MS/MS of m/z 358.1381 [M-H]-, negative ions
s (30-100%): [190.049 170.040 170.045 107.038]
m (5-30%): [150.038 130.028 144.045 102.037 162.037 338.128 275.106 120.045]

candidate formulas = C13H25Cl2F2N5 (-0.4 ppm), C16H20F3N3O3 (-0.8 ppm), C18H24ClF2NO2 (-2.7 ppm), C14H22FN5O3S (+7.3 ppm); 71 CHNOPSFCl formulas within 10 ppm
formula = C16H20F3N3O3
fragments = 190.049 C8H7F3NO-; 144.045 C9H6NO-; 130.028 C8H4NO-; 120.045 C7H6NO-; 107.038 C6H5NO-
name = N-[2-oxo-2-(pyrrolidin-1-yl)ethyl]-2-{[3-(2,2,2-trifluoroethoxy)phenyl]amino}acetamide
smiles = C1CCN(C(=O)CNC(=O)CNc2cccc(OCC(F)(F)F)c2)C1
instrument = Bruker timsTOF Pro 2
collision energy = 40 eV
ccs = 190.0
